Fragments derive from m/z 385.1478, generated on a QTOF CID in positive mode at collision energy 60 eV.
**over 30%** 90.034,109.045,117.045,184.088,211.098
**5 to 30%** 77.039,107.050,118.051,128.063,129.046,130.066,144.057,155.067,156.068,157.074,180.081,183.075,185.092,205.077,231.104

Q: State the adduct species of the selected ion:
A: [M+H]+
Q: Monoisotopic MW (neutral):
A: 384.1398
Q: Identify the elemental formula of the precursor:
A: C20H19F2N4O2+
Q: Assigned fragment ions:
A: 211.098 C12H11N4+; 180.081 C13H10N+; 156.068 C10H8N2+; 109.045 C7H6F+; 90.034 C6H4N+
Q: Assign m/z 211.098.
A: C12H11N4+
Q: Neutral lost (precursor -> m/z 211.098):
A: C8H8F2O2
Q: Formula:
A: C20H18F2N4O2
Q: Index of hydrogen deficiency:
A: 13
Q: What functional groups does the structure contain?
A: amide, benzene ring
Q: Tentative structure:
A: c1(NC(=O)Cc2ccccc2OC(F)F)cccc(-c2nc(C3CC3)n[nH]2)c1
